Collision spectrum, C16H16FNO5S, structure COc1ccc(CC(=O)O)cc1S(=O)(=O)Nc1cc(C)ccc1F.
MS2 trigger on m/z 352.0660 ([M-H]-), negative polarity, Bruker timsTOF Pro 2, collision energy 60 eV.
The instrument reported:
- Intense (over 30%): 119.049 [C8H7O-]	105.034 [C7H5O-]	124.057 [C7H7FN-]
- Moderate (5 to 30%): 121.028 [C7H5O2-]	90.047 [C7H6-]	77.039 [C6H5-]	277.055	192.079
Collision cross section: 183.0
